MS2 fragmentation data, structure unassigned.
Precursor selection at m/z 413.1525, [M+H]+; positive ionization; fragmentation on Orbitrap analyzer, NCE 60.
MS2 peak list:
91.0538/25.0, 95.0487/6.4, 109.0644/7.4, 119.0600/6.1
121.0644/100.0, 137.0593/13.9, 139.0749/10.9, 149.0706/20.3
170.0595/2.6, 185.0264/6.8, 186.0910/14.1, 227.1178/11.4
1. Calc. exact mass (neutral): 412.1457
2. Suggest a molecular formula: C22H24N2O4S
3. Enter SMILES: COc1ccc(C2c3cccn3CCN2S(=O)(=O)c2ccc(OC)c(C)c2)cc1
